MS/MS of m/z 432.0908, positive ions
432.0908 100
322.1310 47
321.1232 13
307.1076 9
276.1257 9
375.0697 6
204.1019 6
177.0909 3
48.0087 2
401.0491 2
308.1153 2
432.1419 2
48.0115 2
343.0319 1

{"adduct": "[M+H]+", "formula": "C20H22BrN3O3", "fragments": "322.1310 C19H18N2O3+; 321.1232 C19H17N2O3+; 307.1076 C18H15N2O3+", "groups": "methoxy, urea, benzene ring, aryl bromide", "smiles": "Brc1ccc(C2=NN(C(=O)NC)C(C)Cc3cc(OC)c(OC)cc32)cc1", "name": "(R)-1-(4-Bromophenyl)-7,8-dimethoxy-N,4-dimethyl-4,5-dihydro-3H-benzo[d][1,2]diazepine-3-carboxamide", "instrument": "Orbitrap ID-X", "collision_energy": "NCE 20%"}
